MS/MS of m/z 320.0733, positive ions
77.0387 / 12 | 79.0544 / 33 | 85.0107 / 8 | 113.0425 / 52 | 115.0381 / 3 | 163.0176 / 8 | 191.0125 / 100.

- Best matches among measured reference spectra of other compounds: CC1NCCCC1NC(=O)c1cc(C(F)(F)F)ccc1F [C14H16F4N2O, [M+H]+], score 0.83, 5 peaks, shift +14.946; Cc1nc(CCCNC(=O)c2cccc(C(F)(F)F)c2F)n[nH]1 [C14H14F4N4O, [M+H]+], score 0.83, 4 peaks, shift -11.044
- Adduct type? [M+H-H2O]+
- Formulas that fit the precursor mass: C14H15F4NO2S (+1.9 ppm), C9H13F6N5S (-8.9 ppm), C10H20N5O2PS2 (-8.9 ppm); 90 CHNOPSFCl formulas within 10 ppm
- Predicted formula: C14H15F4NO2S
- Determine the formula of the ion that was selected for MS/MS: C14H14F4NOS+
- Which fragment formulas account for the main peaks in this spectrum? 191.0125 C8H3F4O+, 113.0425 C6H9S+, 79.0544 C6H7+
- SMILES: O=C(NCC1(O)CCSCC1)c1cccc(C(F)(F)F)c1F
- Which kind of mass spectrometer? Bruker timsTOF Pro 2
- Which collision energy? 40 eV
- Collision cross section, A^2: 166.2
